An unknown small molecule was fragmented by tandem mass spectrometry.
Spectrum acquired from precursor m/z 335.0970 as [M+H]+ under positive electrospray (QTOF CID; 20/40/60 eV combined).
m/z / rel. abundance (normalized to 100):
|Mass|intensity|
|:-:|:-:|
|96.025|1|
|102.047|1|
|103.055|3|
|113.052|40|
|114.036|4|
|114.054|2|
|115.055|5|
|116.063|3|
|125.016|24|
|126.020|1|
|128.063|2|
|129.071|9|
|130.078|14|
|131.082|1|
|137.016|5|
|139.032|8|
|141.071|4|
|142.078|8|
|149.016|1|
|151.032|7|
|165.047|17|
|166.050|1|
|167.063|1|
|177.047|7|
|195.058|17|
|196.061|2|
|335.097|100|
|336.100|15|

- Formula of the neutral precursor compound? C17H16ClFN2O2
- Which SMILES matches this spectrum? O=C(Nc1ccncc1F)C1(c2cccc(Cl)c2)CCOCC1
- Substance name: 4-(3-chlorophenyl)-N-(3-fluoropyridin-4-yl)oxane-4-carboxamide
